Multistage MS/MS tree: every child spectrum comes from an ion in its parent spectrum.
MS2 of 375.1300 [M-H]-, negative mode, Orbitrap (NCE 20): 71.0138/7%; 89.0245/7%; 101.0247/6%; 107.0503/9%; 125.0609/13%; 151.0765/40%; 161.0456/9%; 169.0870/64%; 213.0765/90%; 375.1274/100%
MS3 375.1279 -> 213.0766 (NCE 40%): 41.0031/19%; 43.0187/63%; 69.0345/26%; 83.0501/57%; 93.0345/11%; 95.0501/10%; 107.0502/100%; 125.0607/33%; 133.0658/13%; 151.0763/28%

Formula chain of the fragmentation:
C16H23O10- -(C6H10O5)-> C10H13O5-
Formula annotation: C16H24O10. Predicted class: Prenol lipids / Terpene glycosides. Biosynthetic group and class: Terpenoids / Monoterpenoids / Iridoids monoterpenoids. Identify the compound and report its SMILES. C12C(OC3OC(CO)C(O)C(O)C3O)OC=C(C(=O)O)C1CCC2(C)O. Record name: Mussaenosidic acid.
